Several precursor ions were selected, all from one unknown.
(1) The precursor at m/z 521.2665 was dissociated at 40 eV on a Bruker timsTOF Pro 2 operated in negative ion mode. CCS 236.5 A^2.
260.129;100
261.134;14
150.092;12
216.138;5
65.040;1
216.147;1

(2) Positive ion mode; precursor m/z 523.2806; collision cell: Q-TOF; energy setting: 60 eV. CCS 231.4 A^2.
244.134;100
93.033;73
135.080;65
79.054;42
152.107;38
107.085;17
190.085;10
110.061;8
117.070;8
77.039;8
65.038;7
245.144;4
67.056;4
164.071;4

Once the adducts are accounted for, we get 261.1369 from 521.2665 as [2M-H]-, 261.1367 from 523.2806 as [2M+H]+.
formula	C15H19NO3
fragments	from the [2M+H]+ precursor, 244.134 C15H18NO2+, 152.107 C9H14NO+, 135.080 C9H11O+, 93.033 C6H5O+, 79.054 C6H7+
smiles	O=C(NC1CC2(C(=O)O)CC12)C1C2C3CCC(C3)C12
